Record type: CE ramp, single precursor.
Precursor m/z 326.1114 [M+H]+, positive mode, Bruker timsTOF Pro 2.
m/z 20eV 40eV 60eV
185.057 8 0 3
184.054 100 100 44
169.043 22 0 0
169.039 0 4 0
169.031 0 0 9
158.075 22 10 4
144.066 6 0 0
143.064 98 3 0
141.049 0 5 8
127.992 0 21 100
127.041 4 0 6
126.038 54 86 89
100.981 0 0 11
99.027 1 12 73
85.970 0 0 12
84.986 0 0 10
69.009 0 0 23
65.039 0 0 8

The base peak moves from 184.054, C7H10N3OS+, at the lowest energy to 127.992, C3H2N3OS+, at the highest.
Key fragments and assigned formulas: 184.054 C7H10N3OS+; 169.043 C7H9N2OS+; 158.075 C6H12N3S+; 143.064 C6H11N2S+; 127.992 C3H2N3OS+; 126.038 C6H8NS+; 84.986 C2HN2S+; 69.009 C2HN2O+. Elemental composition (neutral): C13H19N5OS2. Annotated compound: 1-(5-tert-butyl-1,3,4-thiadiazol-2-yl)-3-[(5-ethyl-1,3-thiazol-2-yl)methyl]urea. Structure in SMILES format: CCc1cnc(CNC(=O)Nc2nnc(C(C)(C)C)s2)s1.
